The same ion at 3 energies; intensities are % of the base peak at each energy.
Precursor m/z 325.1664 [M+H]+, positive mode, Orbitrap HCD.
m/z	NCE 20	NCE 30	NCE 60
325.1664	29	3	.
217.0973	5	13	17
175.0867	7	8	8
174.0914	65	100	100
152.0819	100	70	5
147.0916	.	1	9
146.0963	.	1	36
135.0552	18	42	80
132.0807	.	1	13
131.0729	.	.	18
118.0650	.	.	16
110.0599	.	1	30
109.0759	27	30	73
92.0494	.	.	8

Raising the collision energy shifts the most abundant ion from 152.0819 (C7H10N3O+) to 174.0914 (C11H12NO+).
Fragment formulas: 217.0973 C12H13N2O2+; 174.0914 C11H12NO+; 152.0819 C7H10N3O+; 146.0963 C10H12N+; 135.0552 C7H7N2O+; 132.0807 C9H10N+; 131.0729 C9H9N+; 118.0650 C8H8N+. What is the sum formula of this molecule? C18H20N4O2. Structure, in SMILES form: Cc1ccc(N2CC(NC(=O)Nc3cccc(C)n3)CC2=O)cc1.
